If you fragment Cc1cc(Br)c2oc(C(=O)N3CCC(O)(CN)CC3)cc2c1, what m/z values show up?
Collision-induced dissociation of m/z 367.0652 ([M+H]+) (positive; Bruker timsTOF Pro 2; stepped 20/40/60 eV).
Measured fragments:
**Less abundant, 5 to 30%** 320.0251 351.0457 [C16H18BrNO3+] 334.0277 84.0807 [C5H10N+] 334.0220 [C16H15BrO3+]
**Abundant, over 30%** 349.0546 [C16H18BrN2O2+] 236.9573 96.0811 [C6H10N+] 367.0634 [C16H20BrN2O3+] 180.9643 [C8H6Br+]
CCS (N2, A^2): 250.5
